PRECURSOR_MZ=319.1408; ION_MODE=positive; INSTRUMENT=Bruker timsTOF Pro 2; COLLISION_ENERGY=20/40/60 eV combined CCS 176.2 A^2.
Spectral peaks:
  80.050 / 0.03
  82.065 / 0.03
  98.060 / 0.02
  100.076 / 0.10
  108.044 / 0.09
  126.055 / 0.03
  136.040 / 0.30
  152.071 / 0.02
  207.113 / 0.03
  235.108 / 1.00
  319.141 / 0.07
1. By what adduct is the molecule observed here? [M+H]+
2. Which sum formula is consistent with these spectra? C15H18N4O4
3. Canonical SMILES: Cc1noc(C2C(C)OCCN2C(=O)c2cc(C3CC3)no2)n1
4. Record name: (2R,3S)-4-(3-cyclopropyl-1,2-oxazole-5-carbonyl)-2-methyl-3-(3-methyl-1,2,4-oxadiazol-5-yl)morpholine
